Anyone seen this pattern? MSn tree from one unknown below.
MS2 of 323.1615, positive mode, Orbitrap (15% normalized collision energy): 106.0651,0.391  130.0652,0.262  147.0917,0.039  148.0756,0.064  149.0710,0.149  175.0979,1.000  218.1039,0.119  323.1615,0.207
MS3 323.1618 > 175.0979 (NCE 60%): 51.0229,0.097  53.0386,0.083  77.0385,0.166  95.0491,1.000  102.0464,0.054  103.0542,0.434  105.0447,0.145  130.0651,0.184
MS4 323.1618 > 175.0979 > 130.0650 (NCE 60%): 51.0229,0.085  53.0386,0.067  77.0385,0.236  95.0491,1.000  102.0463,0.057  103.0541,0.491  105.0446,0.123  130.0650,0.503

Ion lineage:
C17H19N6O+ -(C8H8N2O)-> C9H11N4+ -(H3N3)-> C9H8N+
Precursor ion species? [M+H]+. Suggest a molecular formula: C17H18N6O. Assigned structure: O=C(NCCc1ccncc1)NCc1cn(-c2ccccc2)nn1.
